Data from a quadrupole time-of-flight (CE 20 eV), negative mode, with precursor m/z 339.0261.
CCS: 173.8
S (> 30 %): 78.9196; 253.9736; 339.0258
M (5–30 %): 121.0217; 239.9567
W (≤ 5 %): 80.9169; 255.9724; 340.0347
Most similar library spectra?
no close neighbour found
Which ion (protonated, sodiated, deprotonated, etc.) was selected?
[M-H]-
Provide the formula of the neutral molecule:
C13H14BrFN4O
What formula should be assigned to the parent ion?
C13H13BrFN4O-
Exercise: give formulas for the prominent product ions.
253.9736 C9H6BrFN3-, 239.9567 C8H4BrFN3-, 78.9196 Br-
Marker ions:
78.9196 = bromide
Give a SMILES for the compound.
CCCNC(=O)Cn1cc(Br)c(-c2ccc(F)cn2)n1
